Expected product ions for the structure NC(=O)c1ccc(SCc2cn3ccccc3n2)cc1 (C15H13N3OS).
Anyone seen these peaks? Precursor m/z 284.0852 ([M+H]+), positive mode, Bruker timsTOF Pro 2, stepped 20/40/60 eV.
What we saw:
78.0347 64
105.0457 285
131.0614 999 C8H7N2+
284.0862 251 C15H14N3OS+
CCS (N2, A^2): 160.7
